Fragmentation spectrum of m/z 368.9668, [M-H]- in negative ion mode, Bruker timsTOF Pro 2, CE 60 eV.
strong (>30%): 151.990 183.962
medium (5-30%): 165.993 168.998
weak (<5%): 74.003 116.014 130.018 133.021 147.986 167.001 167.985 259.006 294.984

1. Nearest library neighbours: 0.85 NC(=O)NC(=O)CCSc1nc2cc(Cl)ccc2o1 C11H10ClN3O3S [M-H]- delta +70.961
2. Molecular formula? C15H9Cl2FN2O2S
3. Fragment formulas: 183.962 C7H3ClNOS-; 151.990 C7H3ClNO-; 147.986 C7H2NOS-; 116.014 C7H2NO-
4. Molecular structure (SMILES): O=C(CSc1nc2cc(Cl)ccc2o1)Nc1ccc(F)cc1Cl
